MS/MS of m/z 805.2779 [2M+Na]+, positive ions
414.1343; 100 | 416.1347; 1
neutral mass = 391.1445
formula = C21H18FN5O2
instrument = Bruker timsTOF Pro 2
collision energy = 20 eV
ccs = 267.9
